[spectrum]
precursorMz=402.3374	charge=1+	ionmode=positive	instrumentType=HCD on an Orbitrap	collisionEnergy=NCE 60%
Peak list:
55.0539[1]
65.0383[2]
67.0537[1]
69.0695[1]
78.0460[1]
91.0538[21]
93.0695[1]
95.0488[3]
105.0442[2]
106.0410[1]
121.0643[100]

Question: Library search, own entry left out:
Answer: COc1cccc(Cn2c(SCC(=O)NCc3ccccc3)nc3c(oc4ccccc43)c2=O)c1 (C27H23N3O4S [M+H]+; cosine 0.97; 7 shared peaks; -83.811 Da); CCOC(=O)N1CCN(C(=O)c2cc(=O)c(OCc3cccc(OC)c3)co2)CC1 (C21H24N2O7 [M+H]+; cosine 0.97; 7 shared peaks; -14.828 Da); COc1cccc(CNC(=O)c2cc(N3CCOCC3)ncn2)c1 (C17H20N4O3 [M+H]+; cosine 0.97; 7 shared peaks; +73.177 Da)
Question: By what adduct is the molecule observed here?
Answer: [M+H]+
Question: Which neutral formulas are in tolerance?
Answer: C19H43N7S (+0.1 ppm), C23H44FNO3 (-1.0 ppm), C26H43NO2 (+1.9 ppm), C21H44ClN5 (+4.0 ppm)
Question: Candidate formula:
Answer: C26H43NO2
Question: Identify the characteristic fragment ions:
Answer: 91.0538 = benzyl/tropylium
Question: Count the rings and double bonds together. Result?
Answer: 6
Question: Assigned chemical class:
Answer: Benzenoids / Phenol ethers
Question: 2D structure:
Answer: CCCCCCCCC=CCCCCCCCC(=O)NCc1cccc(OC)c1
Question: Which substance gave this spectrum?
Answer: (9Z)-N-[(3-Methoxyphenyl)methyl]-9-octadecenamide
